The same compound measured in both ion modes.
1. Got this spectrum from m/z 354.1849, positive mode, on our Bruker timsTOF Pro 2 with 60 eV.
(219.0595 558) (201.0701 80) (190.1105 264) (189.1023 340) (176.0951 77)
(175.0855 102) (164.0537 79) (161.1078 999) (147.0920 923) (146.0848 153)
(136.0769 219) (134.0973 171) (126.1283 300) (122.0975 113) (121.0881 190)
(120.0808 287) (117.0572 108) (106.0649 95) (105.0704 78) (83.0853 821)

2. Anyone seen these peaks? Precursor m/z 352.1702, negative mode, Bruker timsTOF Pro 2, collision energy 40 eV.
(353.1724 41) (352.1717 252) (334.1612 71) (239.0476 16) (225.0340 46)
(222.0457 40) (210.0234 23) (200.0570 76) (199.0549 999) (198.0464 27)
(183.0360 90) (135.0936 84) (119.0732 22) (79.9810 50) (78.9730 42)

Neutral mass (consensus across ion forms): 353.1776 from 354.1849 as [M+H]+; 353.1775 from 352.1702 as [M-H]-
1. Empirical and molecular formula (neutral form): C17H27N3O3S
2. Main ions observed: from the [M-H]- precursor, 334.1612 C17H24N3O2S-; 199.0549 C8H11N2O2S-; 183.0360 C8H9NO2S-; 135.0936 C8H11N2-; 79.9810 H2NO2S-
3. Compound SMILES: c1(C)cc(S(N)(=O)=O)cc(NC(=O)CN(C)C2CCCCC2)c1C
